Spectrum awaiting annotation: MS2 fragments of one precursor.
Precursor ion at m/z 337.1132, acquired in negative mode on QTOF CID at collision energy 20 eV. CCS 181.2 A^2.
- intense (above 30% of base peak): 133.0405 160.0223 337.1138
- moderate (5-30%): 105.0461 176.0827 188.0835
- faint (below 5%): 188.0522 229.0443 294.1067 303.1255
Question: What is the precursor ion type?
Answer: [M-H]-
Question: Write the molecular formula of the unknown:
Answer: C18H18N4OS
Question: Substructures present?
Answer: urea, benzene ring, pyridine, thiazole
Question: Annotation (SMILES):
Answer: CC(NC(=O)NCc1ccncc1)c1nc(-c2ccccc2)cs1
